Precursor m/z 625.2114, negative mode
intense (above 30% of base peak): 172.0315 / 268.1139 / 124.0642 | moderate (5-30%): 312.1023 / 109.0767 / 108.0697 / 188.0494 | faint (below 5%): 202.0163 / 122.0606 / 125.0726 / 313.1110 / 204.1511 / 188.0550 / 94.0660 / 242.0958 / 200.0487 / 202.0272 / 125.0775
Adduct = [2M-H]-
Formula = C13H19N3O4S
Fragments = 312.1023 C13H18N3O4S-, 109.0767 C6H9N2-, 108.0697 C6H8N2-
Groups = carboxylic acid; sulfonamide; pyrrolidine; imidazole
Smiles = CC(C)c1nc(S(=O)(=O)N2CC3(C)CC2(C(=O)O)C3)c[nH]1
Name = 4-methyl-2-{[2-(propan-2-yl)-1H-imidazol-4-yl]sulfonyl}-2-azabicyclo[2.1.1]hexane-1-carboxylic acid
Instrument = Bruker timsTOF Pro 2
Collision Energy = 60 eV
Ccs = 237.0
